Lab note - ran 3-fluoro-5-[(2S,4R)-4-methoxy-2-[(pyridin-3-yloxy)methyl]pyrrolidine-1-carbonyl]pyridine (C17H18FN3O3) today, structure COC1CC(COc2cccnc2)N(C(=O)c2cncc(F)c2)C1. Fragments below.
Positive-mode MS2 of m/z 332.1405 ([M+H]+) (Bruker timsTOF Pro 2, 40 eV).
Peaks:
>30%: 124.0198 [C6H3FNO+], 237.1038 [C12H14FN2O2+]
5-30%: 96.0246 [C5H3FN+], 137.0516 [C7H6FN2+], 165.0465 [C8H6FN2O+]
<5%: 110.0403, 205.0781 [C11H10FN2O+]
CCS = 248.2
